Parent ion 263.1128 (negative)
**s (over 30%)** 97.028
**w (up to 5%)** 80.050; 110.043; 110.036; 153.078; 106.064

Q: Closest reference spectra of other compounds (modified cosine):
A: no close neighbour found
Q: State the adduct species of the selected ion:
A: [M-H]-
Q: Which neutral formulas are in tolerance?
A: C10H15F3N4O (+1.1 ppm), C7H16F4N4O2 (-3.3 ppm), C15H20O2S (+6.3 ppm), C10H21ClN4S (+9.6 ppm); 14 CHNOPSFCl formulas within 10 ppm
Q: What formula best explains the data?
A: C10H15F3N4O
Q: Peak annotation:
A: 97.028 C3H4F3-
Q: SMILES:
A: CC1(C)C(C(F)(F)F)CCN1Cc1nc(=O)[nH][nH]1
Q: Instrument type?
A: Bruker timsTOF Pro 2
Q: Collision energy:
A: 60 eV
Q: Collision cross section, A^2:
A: 155.0
